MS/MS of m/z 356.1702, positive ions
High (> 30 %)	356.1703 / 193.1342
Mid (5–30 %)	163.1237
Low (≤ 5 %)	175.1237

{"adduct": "[M+H]+", "candidate_formulas": "C13H30ClN5S2 (-0.5 ppm), C16H20F3N5O (+2.6 ppm), C15H24F3NO5 (+6.4 ppm), C17H26ClN3O3 (-9.4 ppm), C14H29NO7S (-10.0 ppm); 46 CHNOPSFCl formulas within 10 ppm", "formula": "C16H20F3N5O", "fragments": "193.1342 C11H17N2O+", "groups": "imidazole, pyrimidine, trifluoromethyl", "smiles": "CCn1ccnc1C(Nc1nccc(C(F)(F)F)n1)C1CCOCC1", "instrument": "Bruker timsTOF Pro 2", "collision_energy": "20 eV", "ccs": "175.5"}
